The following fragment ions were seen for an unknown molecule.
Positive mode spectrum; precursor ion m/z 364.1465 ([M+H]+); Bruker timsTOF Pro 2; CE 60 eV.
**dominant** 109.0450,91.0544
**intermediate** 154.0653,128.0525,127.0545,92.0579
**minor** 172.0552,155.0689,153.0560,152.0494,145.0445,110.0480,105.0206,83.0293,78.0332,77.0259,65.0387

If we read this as [M+H]+, the neutral should be 364.1465 - 1.0073 = 363.1392 Da.
formula_candidates=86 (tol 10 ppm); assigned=C21H18FN3O2; error=+2.5 ppm; rdbe=14
Taking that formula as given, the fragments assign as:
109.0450 C7H6F+, loss of C14H13N3O2; fluorobenzyl
91.0544 C7H7+, loss of C14H12FN3O2; benzyl/tropylium
For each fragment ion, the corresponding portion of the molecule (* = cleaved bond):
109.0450 *Cc1ccccc1F
91.0544 *Cc1ccccc1
Solution: N5-benzyl-N5-[(2-fluorophenyl)methyl]pyridine-2,5-dicarboxamide (C21H18FN3O2), SMILES NC(=O)c1ccc(C(=O)N(Cc2ccccc2)Cc2ccccc2F)cn1.
